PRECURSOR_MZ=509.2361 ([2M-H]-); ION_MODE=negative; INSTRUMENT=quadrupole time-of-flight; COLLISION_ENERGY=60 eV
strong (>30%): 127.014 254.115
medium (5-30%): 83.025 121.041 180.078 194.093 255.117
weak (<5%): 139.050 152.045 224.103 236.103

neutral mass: 255.1219
precursor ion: C22H33N6O8-
fragments: 254.115 C11H16N3O4-, 224.103 C10H14N3O3-, 194.093 C9H12N3O2-, 180.078 C8H10N3O2-, 139.050 C6H7N2O2-, 83.025 C3H3N2O-
formula: C11H17N3O4
rdbe: 5
groups: amide; alcohol; morpholine; pyrazole
smiles: CC1(C)CN(C(=O)c2cc(=O)[nH][nH]2)CC(CO)O1
name: 5-[6-(hydroxymethyl)-2,2-dimethylmorpholine-4-carbonyl]-2,3-dihydro-1H-pyrazol-3-one
